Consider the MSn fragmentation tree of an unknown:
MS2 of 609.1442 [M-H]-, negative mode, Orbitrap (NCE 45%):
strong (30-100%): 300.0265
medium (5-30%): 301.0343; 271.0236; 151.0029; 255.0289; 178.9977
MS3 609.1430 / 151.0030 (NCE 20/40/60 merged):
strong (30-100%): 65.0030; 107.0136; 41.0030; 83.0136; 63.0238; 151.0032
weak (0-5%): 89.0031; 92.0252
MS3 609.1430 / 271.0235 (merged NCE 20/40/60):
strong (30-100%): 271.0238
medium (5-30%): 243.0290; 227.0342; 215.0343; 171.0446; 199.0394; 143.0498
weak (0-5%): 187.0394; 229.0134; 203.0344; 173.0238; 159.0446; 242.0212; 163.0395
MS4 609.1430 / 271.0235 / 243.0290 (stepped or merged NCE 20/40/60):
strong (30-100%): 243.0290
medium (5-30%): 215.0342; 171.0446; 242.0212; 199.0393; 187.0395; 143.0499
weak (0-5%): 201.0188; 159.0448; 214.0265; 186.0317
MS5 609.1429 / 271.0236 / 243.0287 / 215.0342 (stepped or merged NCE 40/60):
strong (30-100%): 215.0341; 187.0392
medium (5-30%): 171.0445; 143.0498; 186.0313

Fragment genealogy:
C27H29O16-, minus C13H22O10 gives C14H7O6-, minus CO gives C13H7O5-, minus CO gives C12H7O4-
From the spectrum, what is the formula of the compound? C27H30O16. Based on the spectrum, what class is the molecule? Phenylpropanoids and polyketides > Flavonoids > Flavonoid glycosides. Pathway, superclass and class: Shikimates and Phenylpropanoids / Flavonoids / Flavonols. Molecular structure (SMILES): CC1OC(OCC2OC(Oc3c(-c4ccc(O)c(O)c4)oc4cc(O)cc(O)c4c3=O)C(O)C(O)C2O)C(O)C(O)C1O. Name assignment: RUTIN. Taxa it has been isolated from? Hypericum perforatum, Styphnolobium japonicum, Vitis vinifera, Ginkgo biloba and others.
